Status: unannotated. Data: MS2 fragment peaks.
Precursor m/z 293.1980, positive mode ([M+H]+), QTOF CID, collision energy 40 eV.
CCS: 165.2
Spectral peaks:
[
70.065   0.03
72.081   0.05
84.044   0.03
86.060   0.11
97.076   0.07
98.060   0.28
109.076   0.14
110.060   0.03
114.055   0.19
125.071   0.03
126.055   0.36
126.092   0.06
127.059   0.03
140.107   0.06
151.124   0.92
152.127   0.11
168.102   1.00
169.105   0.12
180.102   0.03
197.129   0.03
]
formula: C15H24N4O2
groups: amide; lactam; pyrazole
smiles: C(C(C)CNC(=O)C1CCC(=O)NC1)n1nc(C)cc1C
